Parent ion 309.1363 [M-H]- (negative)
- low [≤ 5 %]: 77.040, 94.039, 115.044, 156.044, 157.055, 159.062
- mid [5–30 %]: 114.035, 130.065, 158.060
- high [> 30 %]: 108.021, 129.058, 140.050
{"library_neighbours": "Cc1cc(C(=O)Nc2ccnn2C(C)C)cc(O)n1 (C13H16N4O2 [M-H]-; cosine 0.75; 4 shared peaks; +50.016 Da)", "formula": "C17H18N4O2", "fragments": "158.060 C10H8NO-; 140.050 C10H6N-; 130.065 C9H8N-; 129.058 C9H7N-; 114.035 C8H4N-; 108.021 C4H2N3O-", "name": "6-(furan-2-yl)-2-methyl-N-[1-(propan-2-yl)-1H-pyrazol-5-yl]pyridine-3-carboxamide", "smiles": "CC(C)n1nccc1NC(=O)c1ccc(-c2ccco2)nc1C", "instrument": "Bruker timsTOF Pro 2", "collision_energy": "60 eV", "ccs": "180.2"}
